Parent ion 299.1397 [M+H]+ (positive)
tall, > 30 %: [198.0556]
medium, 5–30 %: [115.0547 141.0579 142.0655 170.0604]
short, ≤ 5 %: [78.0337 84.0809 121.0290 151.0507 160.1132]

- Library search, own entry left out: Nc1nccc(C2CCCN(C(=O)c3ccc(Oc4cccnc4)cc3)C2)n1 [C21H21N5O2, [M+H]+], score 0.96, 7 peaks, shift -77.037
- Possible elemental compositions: C17H18N2O3 (+2.3 ppm), C10H15FN8O2 (+7.5 ppm), C10H23FN4OS2 (+9.0 ppm); 33 CHNOPSFCl formulas within 10 ppm
- From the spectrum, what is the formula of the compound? C17H18N2O3
- What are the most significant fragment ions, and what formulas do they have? 198.0556 C12H8NO2+; 170.0604 C11H8NO+; 142.0655 C10H8N+; 141.0579 C10H7N+
- Candidate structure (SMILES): O=C(c1ccc(Oc2cccnc2)cc1)N1CCCC1CO
- Which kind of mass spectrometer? Bruker timsTOF Pro 2
- Energy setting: 40 eV
- CCS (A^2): 175.8
